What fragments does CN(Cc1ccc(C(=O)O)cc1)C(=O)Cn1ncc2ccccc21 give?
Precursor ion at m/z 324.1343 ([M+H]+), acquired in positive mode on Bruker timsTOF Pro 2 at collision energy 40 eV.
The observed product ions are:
strong (>30%): 107.049 [C7H7O+] 131.060 [C8H7N2+] 135.044 [C8H7O2+]
medium (5-30%): 77.038 [C6H5+] 103.054 [C8H7+] 265.098
weak (<5%): 71.050 [C4H7O+] 104.050 [C7H6N+] 142.048 192.082 219.088 219.095 247.085 [C16H11N2O+]
Collision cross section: 174.6
